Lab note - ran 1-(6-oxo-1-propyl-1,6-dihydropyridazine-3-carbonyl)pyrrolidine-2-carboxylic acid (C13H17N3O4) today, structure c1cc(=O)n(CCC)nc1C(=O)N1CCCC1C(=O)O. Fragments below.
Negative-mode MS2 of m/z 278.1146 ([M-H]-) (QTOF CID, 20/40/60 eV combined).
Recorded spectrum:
92.0508 ... 6%
121.0407 ... 5% (C6H5N2O-)
137.0718 ... 9% (C7H9N2O-)
149.0721 ... 19% (C8H9N2O-)
177.1039 ... 8%
192.0780 ... 7% (C9H10N3O2-)
206.0928 ... 5% (C10H12N3O2-)
207.1139 ... 3% (C11H15N2O2-)
232.1095 ... 32% (C12H14N3O2-)
234.1253 ... 100% (C12H16N3O2-)
278.1151 ... 26% (C13H16N3O4-)
